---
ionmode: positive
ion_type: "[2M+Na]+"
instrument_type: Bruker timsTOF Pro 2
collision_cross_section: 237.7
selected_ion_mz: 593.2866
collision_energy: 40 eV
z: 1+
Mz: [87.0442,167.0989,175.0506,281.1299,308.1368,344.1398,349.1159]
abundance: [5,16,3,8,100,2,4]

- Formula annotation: C16H19N3O2
- Identify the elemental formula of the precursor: C32H38N6NaO4+
- Assigned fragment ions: 308.1368 C16H19N3NaO2+
- 2D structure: COc1ccc(CC2CCN(C(=O)c3cc[nH]n3)C2)cc1
